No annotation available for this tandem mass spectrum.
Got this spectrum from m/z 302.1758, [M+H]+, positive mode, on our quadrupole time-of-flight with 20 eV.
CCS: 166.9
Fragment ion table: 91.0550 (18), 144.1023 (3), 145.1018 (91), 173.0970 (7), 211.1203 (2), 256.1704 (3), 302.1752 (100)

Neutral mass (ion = [M+H]+): 302.1758 - 1.0073 = 301.1685 Da.
Searched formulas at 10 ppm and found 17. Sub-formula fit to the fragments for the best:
C18H23NO3 +2.4 ppm, 100%
C12H24N5O2P +5.9 ppm, 94%
C11H20FN7O2 +7.5 ppm, 100%
Tie-break: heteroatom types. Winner C18H23NO3 (+2.4 ppm, RDBE 8); runner-up C11H20FN7O2 needs more element kinds.
So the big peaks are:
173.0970 C12H13O+, loss of C6H11NO2
145.1018 C11H13+, loss of C7H11NO3
91.0550 C7H7+, loss of C11H17NO3; benzyl/tropylium
Parts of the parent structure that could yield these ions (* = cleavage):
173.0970 *C(=O)C1(Cc2ccccc2)CCC1
145.1018 *C1(Cc2ccccc2)CCC1
91.0550 *Cc1ccccc1
Everything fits CC1(C(=O)O)CCN(C(=O)C2(Cc3ccccc3)CCC2)C1, a C18H23NO3 molecule.
